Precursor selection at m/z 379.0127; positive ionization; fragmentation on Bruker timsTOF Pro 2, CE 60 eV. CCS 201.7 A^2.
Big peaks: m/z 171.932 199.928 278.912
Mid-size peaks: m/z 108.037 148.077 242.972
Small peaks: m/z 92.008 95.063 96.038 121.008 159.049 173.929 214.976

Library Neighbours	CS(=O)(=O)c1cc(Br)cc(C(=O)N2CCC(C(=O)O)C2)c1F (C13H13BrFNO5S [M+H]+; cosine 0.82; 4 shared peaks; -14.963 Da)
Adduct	[M+H]+
Formula	C13H16BrFN2O3S
Smiles	c1(C(=O)N2CCNC(C)C2)cc(Br)cc(S(C)(=O)=O)c1F
